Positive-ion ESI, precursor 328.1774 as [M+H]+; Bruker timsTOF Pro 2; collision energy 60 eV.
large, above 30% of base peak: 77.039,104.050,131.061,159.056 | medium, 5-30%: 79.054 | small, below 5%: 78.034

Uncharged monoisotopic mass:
327.1695
Elemental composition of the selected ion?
C17H22N5O2+
List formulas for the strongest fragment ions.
159.056 C9H7N2O+, 131.061 C8H7N2+, 104.050 C7H6N+
Note: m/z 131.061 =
C8H7N2+
So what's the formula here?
C17H21N5O2
List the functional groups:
amide, urea, pyridine, piperidine, imidazole
What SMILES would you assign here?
Cc1ccn2cc(C(=O)N3CCC(N4CCNC4=O)CC3)nc2c1
